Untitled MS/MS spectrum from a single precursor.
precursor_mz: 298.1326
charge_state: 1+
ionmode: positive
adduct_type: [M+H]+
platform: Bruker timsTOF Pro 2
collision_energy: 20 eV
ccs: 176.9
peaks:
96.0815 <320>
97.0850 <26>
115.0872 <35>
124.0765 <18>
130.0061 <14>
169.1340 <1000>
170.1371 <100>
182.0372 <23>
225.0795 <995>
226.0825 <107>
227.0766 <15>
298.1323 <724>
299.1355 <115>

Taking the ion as [M+H]+, the neutral mass is 298.1326 - 1.0073 = 297.1253 Da.
Accurate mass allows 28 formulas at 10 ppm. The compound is C14H20ClN3O2 (+3.1 ppm, 6 rings plus double bonds).
Assigned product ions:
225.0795 C11H14ClN2O+, loss of C3H7NO
169.1340 C9H17N2O+, loss of C5H4ClNO
115.0872 C5H11N2O+, loss of C9H10ClNO
96.0815 C6H10N+, loss of C8H11ClN2O2
Bond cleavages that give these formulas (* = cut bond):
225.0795 *CN1CCC(Oc2cncc(Cl)c2)CC1
169.1340 *C1CCN(CC(=O)N(C)C)CC1
96.0815 *CN1CCC(*)CC1
Confirmed: CN(C)C(=O)CN1CCC(Oc2cncc(Cl)c2)CC1 (C14H20ClN3O2).
A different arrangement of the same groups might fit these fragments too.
